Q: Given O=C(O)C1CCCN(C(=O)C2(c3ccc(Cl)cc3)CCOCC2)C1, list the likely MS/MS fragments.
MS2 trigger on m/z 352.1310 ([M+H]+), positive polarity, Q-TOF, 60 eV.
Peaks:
Ion m/z: 103.0544,125.0159,129.0702,130.0783,137.0157,139.0314,142.0779,165.0467
height: 20,100,37,63,92,28,21,21
CCS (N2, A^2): 175.9
